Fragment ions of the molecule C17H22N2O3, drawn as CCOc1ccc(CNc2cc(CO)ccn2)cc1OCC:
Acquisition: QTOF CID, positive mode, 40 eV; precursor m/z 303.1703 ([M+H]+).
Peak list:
(77.039 2) = C6H5+
(123.045 100)
(137.072 12) = C7H9N2O+
(151.076 27) = C9H11O2+
(179.107 3) = C11H15O2+
CCS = 178.0
